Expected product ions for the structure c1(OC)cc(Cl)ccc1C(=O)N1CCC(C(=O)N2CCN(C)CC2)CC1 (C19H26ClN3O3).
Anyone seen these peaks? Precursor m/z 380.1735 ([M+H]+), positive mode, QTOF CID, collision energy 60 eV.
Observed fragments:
169.0060	999 [C8H6ClO2+]
125.9874	296
111.0005	258 [C6H4Cl+]
153.9823	83
77.0399	49 [C6H5+]
113.0160	48 [C6H6Cl+]
138.9952	31 [C7H4ClO+]
141.0109	21 [C7H6ClO+]
